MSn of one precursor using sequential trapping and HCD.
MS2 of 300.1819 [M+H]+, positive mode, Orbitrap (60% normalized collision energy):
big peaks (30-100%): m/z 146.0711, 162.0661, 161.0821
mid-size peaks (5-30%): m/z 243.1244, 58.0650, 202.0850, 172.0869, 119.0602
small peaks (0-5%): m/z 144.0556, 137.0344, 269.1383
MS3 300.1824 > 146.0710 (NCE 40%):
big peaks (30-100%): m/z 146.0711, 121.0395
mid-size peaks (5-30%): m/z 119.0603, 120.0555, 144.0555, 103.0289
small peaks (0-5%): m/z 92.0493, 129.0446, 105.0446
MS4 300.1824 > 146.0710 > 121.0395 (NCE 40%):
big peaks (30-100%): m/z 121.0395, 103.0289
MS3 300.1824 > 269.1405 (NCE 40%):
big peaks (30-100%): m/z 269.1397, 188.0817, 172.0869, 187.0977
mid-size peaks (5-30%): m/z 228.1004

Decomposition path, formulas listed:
C16H22N5O+ -(C8H14N2O)-> C8H8N3+
C16H22N5O+ -(CH5N)-> C15H17N4O+
Question: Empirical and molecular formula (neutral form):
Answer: C16H21N5O
Question: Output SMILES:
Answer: n1oc(CC2CC2)nc1-c1ccc(N2CCN(C)CC2)nc1
